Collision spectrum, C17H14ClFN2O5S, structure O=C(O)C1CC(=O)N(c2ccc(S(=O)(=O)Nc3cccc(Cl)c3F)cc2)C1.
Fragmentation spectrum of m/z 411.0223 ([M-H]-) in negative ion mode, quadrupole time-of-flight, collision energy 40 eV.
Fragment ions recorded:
1) 311.007|100 "C13H9ClFN2O2S-"
2) 159.069|80
3) 181.992|39 "C7H4NO3S-"
4) 367.036|28 "C16H13ClFN2O3S-"
5) 99.009|28 "C4H3O3-"
6) 118.029|21 "C7H4NO-"
7) 175.064|16
8) 134.025|16
Ion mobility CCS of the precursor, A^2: 193.9
